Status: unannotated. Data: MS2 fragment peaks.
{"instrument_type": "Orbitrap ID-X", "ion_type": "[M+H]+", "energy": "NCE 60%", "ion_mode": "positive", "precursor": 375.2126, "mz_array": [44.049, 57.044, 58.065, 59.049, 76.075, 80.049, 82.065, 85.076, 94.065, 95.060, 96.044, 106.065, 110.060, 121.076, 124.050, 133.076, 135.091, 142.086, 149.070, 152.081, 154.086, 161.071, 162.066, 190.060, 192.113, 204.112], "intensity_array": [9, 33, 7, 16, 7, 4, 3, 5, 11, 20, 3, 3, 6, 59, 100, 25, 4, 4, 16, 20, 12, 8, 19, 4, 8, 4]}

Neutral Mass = 374.2066
Precursor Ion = C18H27N6O3+
Fragments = 162.066 C8H8N3O+; 152.081 C7H10N3O+; 149.070 C8H9N2O+; 133.076 C8H9N2+; 124.050 C5H6N3O+; 121.076 C7H9N2+; 95.060 C5H7N2+; 59.049 C3H7O+
Formula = C18H26N6O3
Rdbe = 9
Groups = lactam; methoxy; aniline nitrogen; pyrazole; pyrimidine
Smiles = CCOc1cc(NCC2CC(=O)N(CCOC)C2c2cnn(C)c2)ncn1
